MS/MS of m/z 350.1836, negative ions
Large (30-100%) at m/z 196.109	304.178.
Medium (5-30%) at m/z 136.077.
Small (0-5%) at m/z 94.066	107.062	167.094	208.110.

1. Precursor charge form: [M+HCOO]-
2. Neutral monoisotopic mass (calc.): 305.1852
3. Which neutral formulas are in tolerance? C15H23N5O2 (+0.7 ppm), C15H31NOS2 (+2.3 ppm), C15H28FNO2S (+9.6 ppm); 10 CHNOPSFCl formulas within 10 ppm
4. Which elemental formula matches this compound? C15H23N5O2
5. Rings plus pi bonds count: 7
6. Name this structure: 1-[1-(3,5-dimethyl-1,2-oxazol-4-yl)propyl]-3-[(3,5-dimethyl-1H-pyrazol-4-yl)methyl]urea
7. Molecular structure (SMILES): CCC(NC(=O)NCc1c(C)n[nH]c1C)c1c(C)noc1C
8. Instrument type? Bruker timsTOF Pro 2
9. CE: stepped 20/40/60 eV
10. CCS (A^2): 252.8
